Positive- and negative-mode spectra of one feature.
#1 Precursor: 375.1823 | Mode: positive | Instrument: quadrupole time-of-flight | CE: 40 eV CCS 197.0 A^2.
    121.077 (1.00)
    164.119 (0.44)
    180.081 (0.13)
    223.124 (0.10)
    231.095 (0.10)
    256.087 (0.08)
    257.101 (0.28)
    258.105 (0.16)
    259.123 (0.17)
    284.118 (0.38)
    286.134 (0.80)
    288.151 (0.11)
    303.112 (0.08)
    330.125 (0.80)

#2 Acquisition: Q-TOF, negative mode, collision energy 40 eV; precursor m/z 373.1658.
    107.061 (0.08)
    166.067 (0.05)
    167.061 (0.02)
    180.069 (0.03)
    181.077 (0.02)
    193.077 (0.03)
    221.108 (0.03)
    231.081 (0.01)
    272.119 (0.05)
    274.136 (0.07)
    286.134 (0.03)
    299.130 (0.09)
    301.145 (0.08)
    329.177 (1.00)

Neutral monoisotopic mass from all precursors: 374.1750 from 375.1823 as [M+H]+, 374.1731 from 373.1658 as [M-H]-.
{"formula": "C22H22N4O2", "fragments": "from the [M+H]+ precursor, 330.125 C20H16N3O2+; 286.134 C19H16N3+; 284.118 C19H14N3+; 164.119 C9H14N3+; 121.077 C7H9N2+", "smiles": "C1CCn2ncc(C=C3CN(CC)Cc4c3nc3ccccc3c4C(=O)O)c21"}
